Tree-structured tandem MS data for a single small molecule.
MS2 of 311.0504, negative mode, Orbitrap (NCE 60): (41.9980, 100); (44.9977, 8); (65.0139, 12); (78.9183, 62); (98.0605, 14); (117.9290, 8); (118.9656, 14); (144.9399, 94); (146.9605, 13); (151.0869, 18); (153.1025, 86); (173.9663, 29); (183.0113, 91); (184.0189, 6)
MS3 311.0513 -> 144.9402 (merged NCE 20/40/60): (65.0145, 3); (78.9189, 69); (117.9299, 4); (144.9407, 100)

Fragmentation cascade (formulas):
C12H16BrN4O- -(C9H14N2O)-> C3H2BrN2-
Question: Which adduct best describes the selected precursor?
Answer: [M-H]-
Question: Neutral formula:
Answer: C12H17BrN4O
Question: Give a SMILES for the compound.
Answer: NC1CC2CC(C(=O)NCc3[nH]ncc3Br)CC12
